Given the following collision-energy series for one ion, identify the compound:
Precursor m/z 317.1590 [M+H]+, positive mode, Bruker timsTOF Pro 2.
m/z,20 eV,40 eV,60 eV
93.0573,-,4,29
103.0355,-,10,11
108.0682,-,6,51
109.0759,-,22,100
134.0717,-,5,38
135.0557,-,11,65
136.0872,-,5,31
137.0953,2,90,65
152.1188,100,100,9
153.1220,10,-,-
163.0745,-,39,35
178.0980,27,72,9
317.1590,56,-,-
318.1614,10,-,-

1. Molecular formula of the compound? C14H19F3N4O
2. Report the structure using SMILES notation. Cc1ccc(NC(=O)NC2(C(F)(F)F)CCC2)c(N(C)C)n1
